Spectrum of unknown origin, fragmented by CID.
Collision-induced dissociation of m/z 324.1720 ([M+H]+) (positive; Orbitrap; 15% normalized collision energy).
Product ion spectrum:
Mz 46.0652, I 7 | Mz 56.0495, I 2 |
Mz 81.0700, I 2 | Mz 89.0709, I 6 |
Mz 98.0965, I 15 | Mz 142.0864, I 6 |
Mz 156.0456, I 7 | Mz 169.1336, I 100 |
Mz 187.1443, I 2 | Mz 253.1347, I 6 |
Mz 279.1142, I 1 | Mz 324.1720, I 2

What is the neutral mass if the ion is [M+H]+? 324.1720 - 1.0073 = 323.1647 Da.
14 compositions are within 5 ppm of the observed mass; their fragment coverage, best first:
C16H22FN3O3 +0.6 ppm, 100%
C10H23FN7O2P +3.8 ppm, 100%
C9H22FN9OS -1.5 ppm, 98%
C19H21N3O2 +4.2 ppm, 96%
Tied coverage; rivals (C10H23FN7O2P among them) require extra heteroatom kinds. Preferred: C16H22FN3O3, +0.6 ppm, RDBE 7.
So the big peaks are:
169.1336 C9H17N2O+, loss of C7H6FNO2
156.0456 C7H7FNO2+, loss of C9H16N2O
142.0864 C7H12NO2+, loss of C9H11FN2O
98.0965 C6H12N+, loss of C10H11FN2O3
46.0652 C2H8N+, loss of C14H15FN2O3
Give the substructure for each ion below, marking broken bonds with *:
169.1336 *C1CCCC(NC(=O)NCC)C1
156.0456 *OC(=O)Nc1ccc(F)cc1
98.0965 *NC1CCCC(*)C1
All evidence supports C16H22FN3O3 with the connectivity CCNC(=O)NC1CCCC(OC(=O)Nc2ccc(F)cc2)C1.
